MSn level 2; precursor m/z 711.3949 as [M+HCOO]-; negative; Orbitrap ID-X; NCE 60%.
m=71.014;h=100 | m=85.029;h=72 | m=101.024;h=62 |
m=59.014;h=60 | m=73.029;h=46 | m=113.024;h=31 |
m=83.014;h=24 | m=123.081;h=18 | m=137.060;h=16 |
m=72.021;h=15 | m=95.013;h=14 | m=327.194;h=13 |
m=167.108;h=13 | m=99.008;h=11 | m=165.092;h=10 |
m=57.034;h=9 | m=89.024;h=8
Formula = C36H58O11
Fragments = 123.081 C8H11O-; 113.024 C5H5O3-; 101.024 C4H5O3-; 85.029 C4H5O2-; 83.014 C4H3O2-; 73.029 C3H5O2-; 71.014 C3H3O2-; 59.014 C2H3O2-
Smiles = CC(C)=CCC(O)C(C)(O)C1C(O)CC2(C)C3CC=C4C(CC(O)C(OC5OC(CO)C(O)C(O)C5O)C4(C)C)C3(C)C(=O)CC12C
